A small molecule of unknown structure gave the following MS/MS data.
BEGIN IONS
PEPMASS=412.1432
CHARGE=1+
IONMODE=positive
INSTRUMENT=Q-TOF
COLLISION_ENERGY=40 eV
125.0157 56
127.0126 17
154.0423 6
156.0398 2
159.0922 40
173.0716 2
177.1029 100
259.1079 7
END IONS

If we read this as [M+H]+, the neutral should be 412.1432 - 1.0073 = 411.1359 Da.
Q: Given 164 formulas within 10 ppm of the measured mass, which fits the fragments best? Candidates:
C18H23F2N5S2 -0.9 ppm, 100%
C17H19F2N5O5 +1.2 ppm, 100%
C20H21N5O3S -1.4 ppm, 100%
C22H22ClN3O3 +2.3 ppm, 100%
In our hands C22H22ClN3O3 and C18H23F2N5S2 covered the product ions equally; we went with C22H22ClN3O3 (+2.3 ppm, RDBE 13).
Candidate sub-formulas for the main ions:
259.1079 C14H15N2O3+, loss of C8H8ClN
177.1029 C10H13N2O+, loss of C12H10ClNO2
159.0922 C10H11N2+, loss of C12H12ClNO3
154.0423 C8H9ClN+, loss of C14H14N2O3
125.0157 C7H6Cl+, loss of C15H17N3O3; chlorobenzyl
Parts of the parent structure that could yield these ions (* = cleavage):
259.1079 *C(=O)CC(*)C(=O)Nc1ccccc1N1CCCC1=O
177.1029 *Nc1ccccc1N1CCCC1=O
154.0423 *CN(*)Cc1ccccc1Cl
125.0157 *Cc1ccccc1Cl
The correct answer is 1-[(2-chlorophenyl)methyl]-5-oxo-N-[2-(2-oxopyrrolidin-1-yl)phenyl]pyrrolidine-3-carboxamide, C22H22ClN3O3, SMILES O=C(Nc1ccccc1N1CCCC1=O)C1CC(=O)N(Cc2ccccc2Cl)C1.
